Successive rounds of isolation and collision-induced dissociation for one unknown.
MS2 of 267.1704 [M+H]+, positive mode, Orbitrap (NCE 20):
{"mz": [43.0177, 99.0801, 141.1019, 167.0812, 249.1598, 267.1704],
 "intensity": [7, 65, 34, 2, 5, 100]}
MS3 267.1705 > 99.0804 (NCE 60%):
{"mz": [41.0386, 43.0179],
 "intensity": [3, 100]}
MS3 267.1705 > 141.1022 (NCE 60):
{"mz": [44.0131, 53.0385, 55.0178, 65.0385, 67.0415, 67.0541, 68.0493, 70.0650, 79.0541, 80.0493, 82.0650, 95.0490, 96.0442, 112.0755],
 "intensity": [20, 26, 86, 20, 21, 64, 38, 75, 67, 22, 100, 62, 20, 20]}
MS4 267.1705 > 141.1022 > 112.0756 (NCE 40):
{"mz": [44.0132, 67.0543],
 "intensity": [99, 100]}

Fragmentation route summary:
C14H23N2O3+ -(C8H12N2O2)-> C6H11O+
C14H23N2O3+ -(C7H10O2)-> C7H13N2O+ -(CH3N)-> C6H10NO+
Neutral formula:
C14H22N2O3
Canonical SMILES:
CC1CC(C)C(C(=O)N2CCC3(CNC(=O)C3)C2)O1
